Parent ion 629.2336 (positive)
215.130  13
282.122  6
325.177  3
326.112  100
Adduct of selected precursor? [2M+Na]+
Monoisotopic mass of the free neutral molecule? 303.1219
What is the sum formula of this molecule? C15H17N3O4
SMILES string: Cc1nn(CC(=O)N2CCC(Oc3ccccc3)C2)c(=O)o1
MS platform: Bruker timsTOF Pro 2
CE: stepped 20/40/60 eV
CCS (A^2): 241.7
